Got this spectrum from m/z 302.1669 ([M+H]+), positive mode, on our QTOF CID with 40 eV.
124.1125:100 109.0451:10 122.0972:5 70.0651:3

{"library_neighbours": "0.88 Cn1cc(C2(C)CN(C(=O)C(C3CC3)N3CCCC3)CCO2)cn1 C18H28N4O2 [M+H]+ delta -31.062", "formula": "C17H20FN3O", "fragments": "124.1125 C8H14N+; 109.0451 C7H6F+", "smiles": "C=C(C)CN1CCCC1c1nc(Cc2ccc(F)cc2)no1"}
